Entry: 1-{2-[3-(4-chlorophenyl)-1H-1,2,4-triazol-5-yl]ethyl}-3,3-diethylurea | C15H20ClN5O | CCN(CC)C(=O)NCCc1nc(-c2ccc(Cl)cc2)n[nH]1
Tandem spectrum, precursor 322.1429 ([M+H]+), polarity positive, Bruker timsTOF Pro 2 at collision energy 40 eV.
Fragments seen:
# > 30 %
206.049 [C10H9ClN3+] 249.054 [C11H10ClN4O+]
# 5–30 %
72.044 [C3H6NO+] 74.096 [C4H12N+] 100.076 [C5H10NO+] 153.022
Collision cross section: 176.9
